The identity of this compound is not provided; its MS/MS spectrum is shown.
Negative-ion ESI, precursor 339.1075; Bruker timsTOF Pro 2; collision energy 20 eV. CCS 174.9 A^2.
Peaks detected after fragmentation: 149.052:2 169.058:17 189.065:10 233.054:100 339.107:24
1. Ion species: [M-H]-
2. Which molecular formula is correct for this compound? C15H15F3N4O2
3. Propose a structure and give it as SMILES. c1(NC(=O)Cn2nc(C(F)(F)F)c3c2CCC3)cnccc1CO
